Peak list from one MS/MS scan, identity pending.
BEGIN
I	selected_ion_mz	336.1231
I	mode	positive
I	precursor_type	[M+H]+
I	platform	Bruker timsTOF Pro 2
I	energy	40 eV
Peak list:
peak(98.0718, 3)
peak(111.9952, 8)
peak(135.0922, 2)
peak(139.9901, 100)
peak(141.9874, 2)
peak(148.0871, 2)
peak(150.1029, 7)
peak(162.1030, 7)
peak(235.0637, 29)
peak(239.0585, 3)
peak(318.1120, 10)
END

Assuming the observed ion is [M+H]+, M is 336.1231 - 1.0073 = 335.1158 Da.
Formula: C15H18ClN5O2, +2.7 ppm, RDBE 9 (one of 68 candidates at 10 ppm).
Breaking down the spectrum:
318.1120 C15H17ClN5O+, loss of water (H2O)
235.0637 C12H12ClN2O+, loss of C3H7N3O
162.1030 C9H12N3+, loss of C6H7ClN2O2
150.1029 C8H12N3+, loss of C7H7ClN2O2
139.9901 C6H3ClNO+, loss of C9H16N4O
111.9952 C5H3ClN+, loss of C10H16N4O2
98.0718 C4H8N3+, loss of C11H11ClN2O2
Record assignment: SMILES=Cn1cnnc1CC1(O)CCCN(C(=O)c2ccncc2Cl)C1; formula=C15H18ClN5O2
